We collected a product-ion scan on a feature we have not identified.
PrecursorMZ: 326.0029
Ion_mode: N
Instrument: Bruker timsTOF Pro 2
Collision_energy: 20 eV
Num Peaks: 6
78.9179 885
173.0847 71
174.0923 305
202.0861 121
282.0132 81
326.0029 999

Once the [M-H]- adduct is accounted for, M = 326.0029 + 1.0073 = 327.0102 Da.
Allowing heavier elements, C13H14BrNO4 fits at -1.4 ppm (RDBE 7).
Reading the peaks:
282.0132 C12H13BrNO2-, loss of carbon dioxide (CO2)
202.0861 C12H12NO2-, loss of CHBrO2
174.0923 C11H12NO-, loss of C2HBrO3
173.0847 C11H11NO-, loss of C2H2BrO3
78.9179 Br-, loss of C13H13NO4; bromide
Give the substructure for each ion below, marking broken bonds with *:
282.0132 *C1(C(=O)NCc2ccc(OC)c(Br)c2)CC1
202.0861 *c1cc(CNC(=O)C2(*)CC2)ccc1OC
Structure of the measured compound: 1-{[(3-bromo-4-methoxyphenyl)methyl]carbamoyl}cyclopropane-1-carboxylic acid, C13H14BrNO4, C(=O)(NCc1ccc(OC)c(Br)c1)C1(C(=O)O)CC1.
